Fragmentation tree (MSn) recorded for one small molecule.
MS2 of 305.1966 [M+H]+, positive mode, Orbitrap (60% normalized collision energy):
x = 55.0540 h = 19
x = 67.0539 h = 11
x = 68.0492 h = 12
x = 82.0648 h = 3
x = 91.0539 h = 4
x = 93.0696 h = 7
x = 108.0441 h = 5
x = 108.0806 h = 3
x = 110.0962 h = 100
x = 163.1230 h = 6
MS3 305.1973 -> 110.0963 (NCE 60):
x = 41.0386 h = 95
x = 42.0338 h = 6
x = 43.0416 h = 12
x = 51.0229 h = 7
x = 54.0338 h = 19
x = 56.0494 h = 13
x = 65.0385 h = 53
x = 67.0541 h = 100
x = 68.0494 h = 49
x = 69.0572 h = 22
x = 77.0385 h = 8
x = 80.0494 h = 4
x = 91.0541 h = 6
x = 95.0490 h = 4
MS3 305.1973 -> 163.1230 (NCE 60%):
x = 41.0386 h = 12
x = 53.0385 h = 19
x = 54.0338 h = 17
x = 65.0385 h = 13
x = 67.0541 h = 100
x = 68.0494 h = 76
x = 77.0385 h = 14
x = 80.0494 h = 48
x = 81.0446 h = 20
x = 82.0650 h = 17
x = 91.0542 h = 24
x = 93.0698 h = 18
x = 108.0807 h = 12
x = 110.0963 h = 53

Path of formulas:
C16H25N4O2+ -(C9H13N3O2)-> C7H12N+
FORMULA	C16H24N4O2
SMILES	COCc1cn(C2CC3CCC(C2)N3C(=O)C2CCC2)nn1
